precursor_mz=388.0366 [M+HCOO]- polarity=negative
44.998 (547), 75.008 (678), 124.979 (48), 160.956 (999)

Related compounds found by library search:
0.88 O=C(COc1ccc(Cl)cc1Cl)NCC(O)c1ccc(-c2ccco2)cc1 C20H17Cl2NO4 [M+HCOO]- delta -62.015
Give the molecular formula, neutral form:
C15H15Cl2NO4
Exercise: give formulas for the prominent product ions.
124.979 C6H2ClO-
What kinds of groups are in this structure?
amide; alcohol; benzene ring; furan; aryl chloride
Which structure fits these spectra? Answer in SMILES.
Cc1ccc(C(O)CNC(=O)COc2ccc(Cl)cc2Cl)o1
MS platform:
Orbitrap ID-X
Energy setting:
60% (normalized)
